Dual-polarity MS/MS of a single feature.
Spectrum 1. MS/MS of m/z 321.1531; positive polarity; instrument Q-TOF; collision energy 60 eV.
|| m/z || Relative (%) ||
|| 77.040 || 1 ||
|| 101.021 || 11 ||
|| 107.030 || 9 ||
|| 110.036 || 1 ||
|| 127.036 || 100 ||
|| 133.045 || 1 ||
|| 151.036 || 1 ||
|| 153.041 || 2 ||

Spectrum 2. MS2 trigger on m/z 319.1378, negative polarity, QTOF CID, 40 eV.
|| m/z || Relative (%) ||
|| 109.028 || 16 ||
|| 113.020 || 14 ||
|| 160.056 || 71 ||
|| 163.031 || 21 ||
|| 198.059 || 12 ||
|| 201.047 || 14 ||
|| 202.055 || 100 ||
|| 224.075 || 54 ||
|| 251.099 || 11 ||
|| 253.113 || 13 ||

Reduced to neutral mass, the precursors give 320.1458 from 321.1531 as [M+H]+; 320.1451 from 319.1378 as [M-H]-.
Formula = C16H18F2N4O
Fragments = from the [M+H]+ precursor, 127.036 C7H5F2+
Smiles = C1CCC(N(Cc2cc(F)ccc2F)C(=O)c2n[nH]nc2C)C1
